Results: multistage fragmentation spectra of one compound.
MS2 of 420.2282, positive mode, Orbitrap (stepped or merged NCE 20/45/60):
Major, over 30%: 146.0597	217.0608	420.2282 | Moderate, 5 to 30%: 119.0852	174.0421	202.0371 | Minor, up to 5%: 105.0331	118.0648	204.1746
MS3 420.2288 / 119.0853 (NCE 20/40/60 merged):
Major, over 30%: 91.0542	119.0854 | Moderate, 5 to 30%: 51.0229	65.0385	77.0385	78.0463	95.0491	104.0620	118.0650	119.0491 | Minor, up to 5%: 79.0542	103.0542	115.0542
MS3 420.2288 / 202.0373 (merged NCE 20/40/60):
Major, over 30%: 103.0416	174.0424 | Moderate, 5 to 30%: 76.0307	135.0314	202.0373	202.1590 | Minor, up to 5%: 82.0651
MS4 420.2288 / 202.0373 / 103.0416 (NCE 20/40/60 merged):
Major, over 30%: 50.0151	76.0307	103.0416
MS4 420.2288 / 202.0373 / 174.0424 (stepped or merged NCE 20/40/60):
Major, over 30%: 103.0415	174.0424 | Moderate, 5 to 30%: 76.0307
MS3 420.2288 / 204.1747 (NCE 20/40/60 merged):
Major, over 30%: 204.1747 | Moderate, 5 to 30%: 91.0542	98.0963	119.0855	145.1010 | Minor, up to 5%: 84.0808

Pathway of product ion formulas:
C25H30N3O3+, minus C16H19N3O3 gives C9H11+
C25H30N3O3+, minus C15H24N gives C10H6N2O3+, minus C3HNO3 gives C7H5N+
C25H30N3O3+, minus C15H24N gives C10H6N2O3+, minus CO gives C9H6N2O2+
C25H30N3O3+, minus C11H8N2O3 gives C14H22N+
{"adduct": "[M+H]+", "formula": "C25H29N3O3", "smiles": "C1CN(C(=O)c2ccc(C3(C)NC(=O)NC3=O)cc2)CCC1Cc1ccc(C)c(C)c1"}
